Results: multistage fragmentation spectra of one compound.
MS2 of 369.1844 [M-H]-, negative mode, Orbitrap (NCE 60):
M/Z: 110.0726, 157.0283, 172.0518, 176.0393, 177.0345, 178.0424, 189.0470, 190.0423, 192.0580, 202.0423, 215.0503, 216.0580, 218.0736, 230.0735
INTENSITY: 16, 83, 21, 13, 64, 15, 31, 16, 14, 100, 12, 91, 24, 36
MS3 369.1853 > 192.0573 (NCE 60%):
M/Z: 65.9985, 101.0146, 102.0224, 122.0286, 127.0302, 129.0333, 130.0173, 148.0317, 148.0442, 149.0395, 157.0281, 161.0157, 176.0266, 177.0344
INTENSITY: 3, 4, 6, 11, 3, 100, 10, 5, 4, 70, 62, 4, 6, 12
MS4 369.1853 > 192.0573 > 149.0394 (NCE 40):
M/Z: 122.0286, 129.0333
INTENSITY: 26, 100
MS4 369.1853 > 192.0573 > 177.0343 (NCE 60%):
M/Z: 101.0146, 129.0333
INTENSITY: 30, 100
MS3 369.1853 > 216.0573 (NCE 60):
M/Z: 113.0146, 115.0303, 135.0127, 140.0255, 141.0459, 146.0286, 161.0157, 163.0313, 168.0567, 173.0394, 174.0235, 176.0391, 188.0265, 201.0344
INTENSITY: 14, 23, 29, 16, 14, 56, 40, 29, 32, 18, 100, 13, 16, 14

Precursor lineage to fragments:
C19H22FN6O- -(C10H15N3)-> C9H7FN3O- -(C2H3O)-> C7H4FN3-
C19H22FN6O- -(C10H15N3)-> C9H7FN3O- -(CH3)-> C8H4FN3O-
Neutral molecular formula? C19H23FN6O
Candidate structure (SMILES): COc1ccc2c(NC3CCCN(c4cc(C)nn4C)C3)ncnc2c1F
